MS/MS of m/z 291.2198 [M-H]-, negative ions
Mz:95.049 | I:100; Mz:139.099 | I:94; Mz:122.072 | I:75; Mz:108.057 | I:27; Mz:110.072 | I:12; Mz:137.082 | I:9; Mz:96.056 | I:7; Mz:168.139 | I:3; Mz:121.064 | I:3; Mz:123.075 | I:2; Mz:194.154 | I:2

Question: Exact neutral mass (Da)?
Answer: 292.2263
Question: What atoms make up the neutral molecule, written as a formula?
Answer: C16H28N4O
Question: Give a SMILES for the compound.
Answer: Cc1nc(CCCNC(=O)C2CCC(C(C)C)CC2)n[nH]1
Question: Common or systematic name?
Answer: (1r,4r)-N-[3-(5-methyl-1H-1,2,4-triazol-3-yl)propyl]-4-(propan-2-yl)cyclohexane-1-carboxamide
Question: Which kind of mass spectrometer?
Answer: Bruker timsTOF Pro 2
Question: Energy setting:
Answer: 60 eV
Question: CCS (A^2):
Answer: 177.1
